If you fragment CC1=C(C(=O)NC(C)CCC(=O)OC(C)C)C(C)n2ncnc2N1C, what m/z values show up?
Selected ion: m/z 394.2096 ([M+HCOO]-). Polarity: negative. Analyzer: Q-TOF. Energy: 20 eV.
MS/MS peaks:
m/z:98.0618 ab:5 ion:C5H8NO-
m/z:189.0781 ab:15 ion:C9H9N4O-
m/z:288.1469 ab:100 ion:C14H18N5O2-
CCS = 194.4
